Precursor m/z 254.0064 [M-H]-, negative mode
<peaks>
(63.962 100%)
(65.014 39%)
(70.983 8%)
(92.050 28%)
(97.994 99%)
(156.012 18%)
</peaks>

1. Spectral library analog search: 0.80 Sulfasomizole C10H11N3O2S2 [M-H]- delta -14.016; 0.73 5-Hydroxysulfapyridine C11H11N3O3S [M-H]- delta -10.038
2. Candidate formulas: C9H9N3O2S2 (+0.2 ppm), C5H5F3N5O2P (+1.5 ppm), C11H4F3NO3 (-2.6 ppm), C8H5N3O7 (+3.6 ppm), C6H7F2N3O4S (+4.5 ppm); 14 CHNOPSFCl formulas within 5 ppm
3. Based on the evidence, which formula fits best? C9H9N3O2S2
4. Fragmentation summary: 156.012 C6H6NO2S-; 97.994 C3H2N2S-; 92.050 C6H6N-; 63.962 O2S-
5. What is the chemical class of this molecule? Benzenoids > Benzene and substituted derivatives > Benzenesulfonamides
6. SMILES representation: Nc1ccc(S(=O)(=O)Nc2nccs2)cc1
7. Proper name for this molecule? sulfathiazole
8. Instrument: Orbitrap ID-X
9. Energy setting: NCE 60
